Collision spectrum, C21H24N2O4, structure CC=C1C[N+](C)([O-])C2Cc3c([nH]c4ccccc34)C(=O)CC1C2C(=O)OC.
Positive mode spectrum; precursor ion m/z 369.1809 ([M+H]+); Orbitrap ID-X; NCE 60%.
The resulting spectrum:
Product m/z	Int.	ion
130.065	100.0	C9H8N+
220.112	56.7	C16H14N+
205.089	54.1	C15H11N+
219.105	52.4	C16H13N+
180.102	48.4	C10H14NO2+
154.065	45.3	C11H8N+
206.097	39.4	C15H12N+
180.081	37.6	C13H10N+
204.081	37.2	C15H10N+
234.128	35.9	C17H16N+
233.084	34.2	C16H11NO+
218.097	31.7	C16H12N+
247.099	28.8	C17H13NO+
248.107	25.3	C17H14NO+
168.081	21.0	C12H10N+
167.073	20.2	C12H9N+
81.070	19.5	C6H9+
178.086	18.6	C10H12NO2+
217.089	18.5	C16H11N+
244.112	18.4	C18H14N+
